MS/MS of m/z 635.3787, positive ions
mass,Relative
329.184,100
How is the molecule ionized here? [2M+Na]+. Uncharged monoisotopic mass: 306.1943. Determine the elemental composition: C17H26N2O3. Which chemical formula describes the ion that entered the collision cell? C34H52N4NaO6+. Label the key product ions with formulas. 329.184 C17H26N2NaO3+. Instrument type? Bruker timsTOF Pro 2. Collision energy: stepped 20/40/60 eV. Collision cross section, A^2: 247.1.
